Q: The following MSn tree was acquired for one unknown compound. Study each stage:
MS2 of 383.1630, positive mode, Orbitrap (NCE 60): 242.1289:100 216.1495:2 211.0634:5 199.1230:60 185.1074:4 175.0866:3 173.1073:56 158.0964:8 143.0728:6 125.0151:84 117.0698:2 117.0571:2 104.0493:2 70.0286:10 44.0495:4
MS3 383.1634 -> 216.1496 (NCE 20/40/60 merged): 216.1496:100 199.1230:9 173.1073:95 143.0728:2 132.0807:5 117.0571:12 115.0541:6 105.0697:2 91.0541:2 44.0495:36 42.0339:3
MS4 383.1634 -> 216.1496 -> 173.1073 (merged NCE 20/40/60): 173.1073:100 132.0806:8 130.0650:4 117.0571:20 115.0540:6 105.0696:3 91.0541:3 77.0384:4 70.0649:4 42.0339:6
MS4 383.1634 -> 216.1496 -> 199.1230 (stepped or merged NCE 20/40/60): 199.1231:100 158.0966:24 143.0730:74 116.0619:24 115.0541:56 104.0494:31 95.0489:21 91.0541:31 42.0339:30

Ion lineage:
C21H24ClN4O+ -(C8H6ClNO)-> C13H18N3+ -(C2H5N)-> C11H13N2+
C21H24ClN4O+ -(C8H6ClNO)-> C13H18N3+ -(H3N)-> C13H15N2+
What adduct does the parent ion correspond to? [M+H]+
Elemental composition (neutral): C21H23ClN4O
Q: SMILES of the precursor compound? Cc1nn(CCNC(=O)NCc2ccc(Cl)cc2)c(C)c1-c1ccccc1
